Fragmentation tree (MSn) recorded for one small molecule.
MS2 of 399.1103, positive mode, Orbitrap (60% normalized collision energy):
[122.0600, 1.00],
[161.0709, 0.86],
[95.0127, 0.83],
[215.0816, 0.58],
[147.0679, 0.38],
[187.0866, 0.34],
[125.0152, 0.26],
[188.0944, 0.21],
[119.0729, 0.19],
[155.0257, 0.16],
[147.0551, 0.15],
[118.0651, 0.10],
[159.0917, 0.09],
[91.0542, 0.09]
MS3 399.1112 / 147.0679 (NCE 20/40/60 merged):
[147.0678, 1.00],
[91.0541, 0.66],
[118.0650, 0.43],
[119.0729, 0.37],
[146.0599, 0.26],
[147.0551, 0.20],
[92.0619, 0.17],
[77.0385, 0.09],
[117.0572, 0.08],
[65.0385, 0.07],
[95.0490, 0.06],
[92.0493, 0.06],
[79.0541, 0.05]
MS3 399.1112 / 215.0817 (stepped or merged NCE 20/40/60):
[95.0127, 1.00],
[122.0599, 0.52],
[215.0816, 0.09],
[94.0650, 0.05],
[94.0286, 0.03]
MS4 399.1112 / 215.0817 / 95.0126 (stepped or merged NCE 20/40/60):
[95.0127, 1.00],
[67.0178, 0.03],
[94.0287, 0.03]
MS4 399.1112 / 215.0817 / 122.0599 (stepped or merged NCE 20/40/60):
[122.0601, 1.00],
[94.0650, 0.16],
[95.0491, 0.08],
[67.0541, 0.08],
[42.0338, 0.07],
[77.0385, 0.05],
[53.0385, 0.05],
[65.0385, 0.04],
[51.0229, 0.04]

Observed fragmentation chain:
C21H20ClN2O4+, minus C9H9ClO2 gives C12H11N2O2+, minus C7H8N2 gives C5H3O2+
1. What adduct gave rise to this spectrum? [M+H]+
2. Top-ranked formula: C21H19ClN2O4
3. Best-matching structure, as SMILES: Cc1ccc(NC(=O)c2ccco2)cc1NC(=O)COc1ccc(Cl)cc1C
